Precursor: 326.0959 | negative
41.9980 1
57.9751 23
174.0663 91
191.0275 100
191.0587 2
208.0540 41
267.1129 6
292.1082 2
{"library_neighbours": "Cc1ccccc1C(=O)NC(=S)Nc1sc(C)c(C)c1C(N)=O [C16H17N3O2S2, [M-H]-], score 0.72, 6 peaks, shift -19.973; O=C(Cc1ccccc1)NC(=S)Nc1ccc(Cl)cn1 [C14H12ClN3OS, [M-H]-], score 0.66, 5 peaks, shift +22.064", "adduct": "[M-H]-", "formula": "C17H17N3O2S", "fragments": "208.0540 C9H10N3OS-, 191.0275 C9H7N2OS-, 57.9751 CNS-", "name": "N-[3-({[(phenylacetyl)amino]carbothioyl}amino)phenyl]acetamide", "smiles": "c1ccccc1CC(=O)NC(=S)Nc1cccc(NC(C)=O)c1", "instrument": "Orbitrap ID-X", "collision_energy": "NCE 20"}
